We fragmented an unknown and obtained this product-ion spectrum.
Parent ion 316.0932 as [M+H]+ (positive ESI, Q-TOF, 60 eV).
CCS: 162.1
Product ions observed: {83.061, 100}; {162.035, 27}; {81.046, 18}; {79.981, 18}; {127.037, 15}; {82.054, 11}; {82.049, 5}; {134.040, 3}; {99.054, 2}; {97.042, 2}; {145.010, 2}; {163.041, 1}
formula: C13H15F2N3O2S
smiles: Cn1nccc1S(=O)(=O)NC(C)(C)c1ccc(F)c(F)c1
